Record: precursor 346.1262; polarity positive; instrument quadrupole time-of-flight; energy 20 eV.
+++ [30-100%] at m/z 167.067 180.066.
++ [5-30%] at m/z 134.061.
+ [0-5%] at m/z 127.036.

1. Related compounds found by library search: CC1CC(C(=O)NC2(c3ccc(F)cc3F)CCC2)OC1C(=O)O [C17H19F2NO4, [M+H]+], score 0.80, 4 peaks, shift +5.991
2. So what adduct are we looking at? [M+H]+
3. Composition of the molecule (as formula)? C19H17F2NO3
4. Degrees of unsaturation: 11
5. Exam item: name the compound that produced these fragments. 2-(3-{[1-(2,6-difluorophenyl)cyclobutyl]carbamoyl}phenyl)acetic acid
6. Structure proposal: C(=O)(NC1(c2c(F)cccc2F)CCC1)c1cccc(CC(=O)O)c1
